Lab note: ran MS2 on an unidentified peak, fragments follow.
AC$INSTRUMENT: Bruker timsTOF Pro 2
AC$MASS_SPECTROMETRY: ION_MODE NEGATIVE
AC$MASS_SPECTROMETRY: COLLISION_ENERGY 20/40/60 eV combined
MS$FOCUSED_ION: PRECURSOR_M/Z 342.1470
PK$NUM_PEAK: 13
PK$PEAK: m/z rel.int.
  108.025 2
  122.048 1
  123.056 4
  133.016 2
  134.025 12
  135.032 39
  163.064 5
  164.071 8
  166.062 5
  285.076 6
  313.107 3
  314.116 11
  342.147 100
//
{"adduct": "[M-H]-", "neutral_mass": "343.1532", "precursor_ion": "C18H20N3O4-", "fragments": "314.116 C16H16N3O4-, 285.076 C14H11N3O4-, 166.062 C7H8N3O2-, 164.071 C9H10NO2-, 163.064 C9H9NO2-, 135.032 C7H5NO2-, 134.025 C7H4NO2-, 123.056 C6H7N2O-", "formula": "C18H21N3O4", "groups": "amide; benzene ring; pyrimidine", "name": "N-(6-ethoxy-3,4-dihydro-2H-1-benzopyran-4-yl)-2-ethyl-6-oxo-1,6-dihydropyrimidine-5-carboxamide", "smiles": "c1cc(OCC)cc2c1OCCC2NC(=O)c1cnc(CC)[nH]c1=O"}
